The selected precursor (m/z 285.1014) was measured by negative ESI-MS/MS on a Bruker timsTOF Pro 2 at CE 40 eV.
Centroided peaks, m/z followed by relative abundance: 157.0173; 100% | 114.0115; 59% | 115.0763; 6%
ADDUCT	[M-H]-
FORMULA	C13H19ClN2O3
PRECURSOR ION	C13H18ClN2O3-
SMILES	CCC(CC)(CNC(=O)c1cc(Cl)cn1C)C(=O)O
